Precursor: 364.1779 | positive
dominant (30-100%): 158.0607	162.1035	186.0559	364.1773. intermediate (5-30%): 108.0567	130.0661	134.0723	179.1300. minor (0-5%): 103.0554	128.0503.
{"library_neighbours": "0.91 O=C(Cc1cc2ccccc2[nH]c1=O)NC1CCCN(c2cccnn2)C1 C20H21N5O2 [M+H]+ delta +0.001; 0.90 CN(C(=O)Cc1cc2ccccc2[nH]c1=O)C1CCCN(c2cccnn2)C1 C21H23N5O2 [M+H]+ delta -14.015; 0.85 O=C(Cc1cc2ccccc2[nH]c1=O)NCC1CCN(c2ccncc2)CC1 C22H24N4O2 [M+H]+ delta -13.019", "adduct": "[M+H]+", "candidate_formulas": "C20H21N5O2 (+3.0 ppm), C17H25ClF3N3 (+4.7 ppm), C12H28ClF2N5OS (+9.7 ppm); 54 CHNOPSFCl formulas within 10 ppm", "formula": "C20H21N5O2", "rdbe": "13", "smiles": "O=C(Cc1cc2ccccc2[nH]c1=O)NC1CCCN(c2ncccn2)C1", "instrument": "Bruker timsTOF Pro 2", "collision_energy": "20/40/60 eV combined", "ccs": "181.1"}
